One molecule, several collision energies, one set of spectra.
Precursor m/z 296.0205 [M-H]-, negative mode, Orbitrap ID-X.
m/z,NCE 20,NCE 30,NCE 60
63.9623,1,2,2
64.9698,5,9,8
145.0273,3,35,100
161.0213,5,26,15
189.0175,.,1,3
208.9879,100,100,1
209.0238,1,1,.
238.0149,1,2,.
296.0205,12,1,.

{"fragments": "145.0273 C7H4F3-", "formula": "C10H10F3NO4S", "smiles": "CN(CC(=O)O)S(=O)(=O)c1ccc(C(F)(F)F)cc1"}
